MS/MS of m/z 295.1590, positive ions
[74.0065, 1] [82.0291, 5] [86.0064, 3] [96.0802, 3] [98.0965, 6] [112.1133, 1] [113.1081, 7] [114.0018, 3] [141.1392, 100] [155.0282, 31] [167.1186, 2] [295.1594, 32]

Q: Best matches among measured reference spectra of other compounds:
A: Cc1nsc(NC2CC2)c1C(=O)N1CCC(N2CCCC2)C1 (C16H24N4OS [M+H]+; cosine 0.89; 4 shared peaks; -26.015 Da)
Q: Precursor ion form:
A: [M+H]+
Q: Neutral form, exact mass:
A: 294.1514
Q: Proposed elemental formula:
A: C14H22N4OS
Q: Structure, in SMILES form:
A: CNc1snc(C)c1C(=O)N1CCC2CCC(C1)N2C
Q: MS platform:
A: Bruker timsTOF Pro 2
Q: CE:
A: 20/40/60 eV combined
Q: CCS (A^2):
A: 166.8
